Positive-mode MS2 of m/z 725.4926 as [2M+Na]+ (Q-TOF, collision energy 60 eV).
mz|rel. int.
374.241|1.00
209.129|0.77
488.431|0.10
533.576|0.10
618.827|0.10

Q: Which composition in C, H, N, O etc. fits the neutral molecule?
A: C19H33N3O3
Q: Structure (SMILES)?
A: O=C(NCCOC1CCCCC1)N1CCC(N2CCCCC2=O)CC1
Q: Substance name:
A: N-[2-(cyclohexyloxy)ethyl]-2-oxo-[1,4'-bipiperidine]-1'-carboxamide
